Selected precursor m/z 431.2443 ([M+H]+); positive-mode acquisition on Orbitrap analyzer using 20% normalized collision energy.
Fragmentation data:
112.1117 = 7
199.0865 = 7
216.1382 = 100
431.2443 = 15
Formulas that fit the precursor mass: C26H30N4O2 (+0.3 ppm), C18H40ClFN4S2 (+0.8 ppm), C18H40ClN2O5P (+1.6 ppm), C20H40F2O3S2 (-3.9 ppm); 53 CHNOPSFCl formulas within 5 ppm
So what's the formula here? C26H30N4O2
Assigned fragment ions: 216.1382 C14H18NO+, 199.0865 C12H11N2O+, 112.1117 C7H14N+
Elucidated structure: Cc1ccccc1-n1ncc(C(=O)NC2CC3(CCN(C)CC3)Oc3ccccc32)c1C
